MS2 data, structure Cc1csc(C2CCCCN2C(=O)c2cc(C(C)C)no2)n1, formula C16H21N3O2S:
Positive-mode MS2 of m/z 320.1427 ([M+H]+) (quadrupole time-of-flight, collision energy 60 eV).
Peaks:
68.013  100 [C3H2NO+] | 70.995  16 | 72.003  23 | 73.011  14 | 84.081  27 [C5H10N+] | 100.022  49 [C4H6NS+] | 110.060  19 [C6H8NO+] | 112.022  64 [C5H6NS+] | 113.030  36 [C5H7NS+] | 126.037  18 [C6H8NS+] | 137.030  60 [C7H7NS+] | 138.037  62 [C7H8NS+] | 139.044  32 [C7H9NS+] | 150.037  41 [C8H8NS+] | 152.053  23 [C8H10NS+] | 166.069  20 [C9H12NS+]
CCS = 178.6
